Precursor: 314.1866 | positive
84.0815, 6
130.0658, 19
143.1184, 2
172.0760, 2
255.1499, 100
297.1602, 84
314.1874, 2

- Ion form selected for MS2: [M+H]+
- Best-fit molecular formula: C18H23N3O2
- Assign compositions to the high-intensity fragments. 297.1602 C18H21N2O2+, 255.1499 C16H19N2O+, 130.0658 C9H8N+, 84.0815 C5H10N+
- What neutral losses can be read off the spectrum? H3N (ammonia) to 297.1602
- Can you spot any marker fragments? 84.0815 = tetrahydropyridinium (piperidine type)
- Substructure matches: amide, benzene ring, indole, piperidine
- Putative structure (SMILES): NC(=O)CC1CCCCN1C(=O)CCn1ccc2ccccc21
- What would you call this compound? 2-{1-[3-(1H-indol-1-yl)propanoyl]piperidin-2-yl}acetamide
- Instrument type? Bruker timsTOF Pro 2
- Energy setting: 20 eV
- Collision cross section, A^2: 165.8
